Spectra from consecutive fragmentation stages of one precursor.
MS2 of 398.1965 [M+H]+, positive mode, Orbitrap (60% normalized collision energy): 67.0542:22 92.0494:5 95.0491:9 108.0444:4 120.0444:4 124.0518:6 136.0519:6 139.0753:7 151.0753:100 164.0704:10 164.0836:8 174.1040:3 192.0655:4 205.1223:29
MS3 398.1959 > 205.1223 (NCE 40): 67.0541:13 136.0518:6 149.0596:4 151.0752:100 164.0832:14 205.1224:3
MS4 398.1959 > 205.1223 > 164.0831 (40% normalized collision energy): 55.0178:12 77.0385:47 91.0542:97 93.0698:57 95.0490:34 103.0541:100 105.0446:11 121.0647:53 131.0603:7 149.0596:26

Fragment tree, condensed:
C23H28NO5+ -(C10H11NO3)-> C13H17O2+ -(C3H5)-> C10H12O2+
formula	C23H27NO5
smiles	CCOC(=O)c1ccc(NC(=O)C2(c3ccc(OC)c(OC)c3)CCCC2)cc1
name	ethyl 4-({[1-(3,4-dimethoxyphenyl)cyclopentyl]carbonyl}amino)benzoate
